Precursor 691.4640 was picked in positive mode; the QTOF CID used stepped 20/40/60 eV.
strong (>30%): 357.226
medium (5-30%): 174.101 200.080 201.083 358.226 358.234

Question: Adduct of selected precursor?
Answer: [2M+Na]+
Question: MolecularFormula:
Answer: C18H30N4O2
Question: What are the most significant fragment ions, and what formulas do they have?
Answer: 357.226 C18H30N4NaO2+, 200.080 C9H11N3NaO+, 174.101 C8H13N3Na+
Question: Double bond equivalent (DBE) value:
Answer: 6
Question: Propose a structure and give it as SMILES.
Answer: CC(C)OC1CC(NC(=O)NCc2cccc(N(C)C)n2)C1(C)C
